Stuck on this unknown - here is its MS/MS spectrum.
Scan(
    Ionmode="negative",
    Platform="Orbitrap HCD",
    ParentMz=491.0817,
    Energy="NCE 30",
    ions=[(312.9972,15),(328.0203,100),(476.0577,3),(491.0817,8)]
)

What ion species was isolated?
[M-H]-
What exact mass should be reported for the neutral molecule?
492.0904
State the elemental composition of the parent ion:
C22H19O13-
Fragmentation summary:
476.0577 C21H16O13-; 328.0203 C16H8O8-; 312.9972 C15H5O8-
Ion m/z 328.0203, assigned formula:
C16H8O8-
Which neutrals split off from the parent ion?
CH3 (a methyl radical) to 476.0577
Chemical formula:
C22H20O13
From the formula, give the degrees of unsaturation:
13
What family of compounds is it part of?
Phenylpropanoids and polyketides > Tannins > Hydrolyzable tannins
Biosynthetic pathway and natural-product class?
Shikimates and Phenylpropanoids; Coumarins
Identify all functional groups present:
phenol; alcohol; methoxy; glycoside; benzene ring
Name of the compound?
3,3'-Di-O-Methylellagic Acid 4'-Glucoside
What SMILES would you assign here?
COc1c(O)cc2c(=O)oc3c(OC)c(OC4OC(CO)C(O)C(O)C4O)cc4c(=O)oc1c2c34
